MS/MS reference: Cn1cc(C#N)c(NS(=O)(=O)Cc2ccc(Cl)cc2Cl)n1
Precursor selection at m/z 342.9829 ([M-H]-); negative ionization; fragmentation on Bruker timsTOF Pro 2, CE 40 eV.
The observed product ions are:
77.015(55) [C4HN2-];90.010(45) [C4N3-];92.026(263) [C4H2N3-];106.028(22);119.037(1000) [C5H3N4-];120.045(660);184.006(56)
Collision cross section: 173.9
